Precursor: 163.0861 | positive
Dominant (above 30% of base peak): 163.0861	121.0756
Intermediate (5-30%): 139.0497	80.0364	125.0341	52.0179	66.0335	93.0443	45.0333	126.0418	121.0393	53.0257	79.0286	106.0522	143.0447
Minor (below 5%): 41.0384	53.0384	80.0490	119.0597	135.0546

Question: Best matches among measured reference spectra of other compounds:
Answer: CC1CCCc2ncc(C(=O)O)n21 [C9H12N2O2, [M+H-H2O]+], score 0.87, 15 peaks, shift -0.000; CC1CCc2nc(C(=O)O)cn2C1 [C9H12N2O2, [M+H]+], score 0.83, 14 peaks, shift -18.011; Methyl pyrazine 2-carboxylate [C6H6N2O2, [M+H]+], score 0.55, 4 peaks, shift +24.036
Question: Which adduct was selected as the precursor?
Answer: [M+H-H2O]+
Question: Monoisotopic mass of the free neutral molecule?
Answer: 180.0899
Question: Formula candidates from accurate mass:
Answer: C4H13ClN6 (+2.0 ppm), C9H12N2O2 (-2.7 ppm)
Question: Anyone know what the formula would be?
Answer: C9H12N2O2
Question: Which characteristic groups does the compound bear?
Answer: carboxylic acid; imidazole
Question: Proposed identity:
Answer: 5-Methyl-5H,6H,7H,8H-imidazo[1,2-a]pyridine-2-carboxylic acid
Question: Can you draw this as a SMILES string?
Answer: C1CCc2nc(C(=O)O)cn2C1C
Question: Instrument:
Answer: Orbitrap ID-X, MSn scans merged into one pseudo-MS2
Question: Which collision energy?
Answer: NCE 20/40/45/60 merged
